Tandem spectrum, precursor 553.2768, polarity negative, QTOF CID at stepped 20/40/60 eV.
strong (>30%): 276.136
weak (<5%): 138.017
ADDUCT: [2M-H]-
FORMULA: C14H19N3O3
FRAGMENTS: 276.136 C14H18N3O3-
